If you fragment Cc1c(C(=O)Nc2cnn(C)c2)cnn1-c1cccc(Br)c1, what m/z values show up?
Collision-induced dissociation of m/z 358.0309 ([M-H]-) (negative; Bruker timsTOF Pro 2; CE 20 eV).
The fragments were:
major (>30%): 234.9882,358.0317. moderate (5-30%): 155.0612,169.9609,249.9993. minor (<5%): 78.9189.
Collision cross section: 183.5
